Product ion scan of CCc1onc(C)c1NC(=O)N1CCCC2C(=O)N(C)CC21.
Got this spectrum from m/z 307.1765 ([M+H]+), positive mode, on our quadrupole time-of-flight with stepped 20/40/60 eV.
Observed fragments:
30-100%: 153.1033 [C8H13N2O+], 181.0981 [C9H13N2O2+]
5-30%: 96.0805 [C6H10N+], 106.0663 [C7H8N+], 111.0552 [C5H7N2O+], 124.0764 [C7H10NO+], 125.0725 [C6H9N2O+], 155.1177 [C8H15N2O+]
0-5%: 96.0443 [C5H6NO+], 99.0554 [C4H7N2O+], 124.0726, 125.1078 [C7H13N2+], 137.0724 [C7H9N2O+], 139.0868 [C7H11N2O+], 152.0947 [C8H12N2O+], 307.1806 [C15H23N4O3+]
CCS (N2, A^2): 176.7
